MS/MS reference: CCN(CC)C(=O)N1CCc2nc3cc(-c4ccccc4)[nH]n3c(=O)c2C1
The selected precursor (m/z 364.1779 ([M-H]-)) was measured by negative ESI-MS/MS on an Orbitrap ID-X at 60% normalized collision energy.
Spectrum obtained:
41.998=3%|180.081=2%|182.071=6%|207.068=5%|208.076=7%|208.087=4%|236.082=100%
